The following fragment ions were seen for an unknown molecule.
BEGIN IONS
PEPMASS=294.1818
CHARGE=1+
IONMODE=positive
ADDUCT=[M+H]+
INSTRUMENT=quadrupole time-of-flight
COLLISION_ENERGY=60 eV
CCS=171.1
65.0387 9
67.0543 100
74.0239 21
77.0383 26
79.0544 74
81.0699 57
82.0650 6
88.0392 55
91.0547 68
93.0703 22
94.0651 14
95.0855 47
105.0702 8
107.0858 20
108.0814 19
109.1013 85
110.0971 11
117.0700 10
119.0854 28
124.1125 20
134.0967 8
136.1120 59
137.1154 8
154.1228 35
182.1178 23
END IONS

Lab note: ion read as [M+H]+, so M = 294.1818 - 1.0073 = 293.1745 Da.
13 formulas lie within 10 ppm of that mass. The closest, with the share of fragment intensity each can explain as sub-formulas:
C15H23N3O3 +2.0 ppm, 99%
C9H24N7O2P +5.5 ppm, 82%
C13H20FN7 -6.5 ppm, 83%
C8H20FN9O2 +7.2 ppm, 84%
Looks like C15H23N3O3 is the answer: fragments fit, +2.0 ppm, RDBE 6.
What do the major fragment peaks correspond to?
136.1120 C9H14N+, loss of C6H10N2O3
109.1013 C8H13+, loss of C7H11N3O3
91.0547 C7H7+, loss of C8H17N3O3
79.0544 C6H7+, loss of C9H17N3O3
67.0543 C5H7+, loss of C10H17N3O3
Structure: C(C)Cc1noc(CN2C(C(=O)O)CC3CCCCC32)n1 (C15H23N3O3).
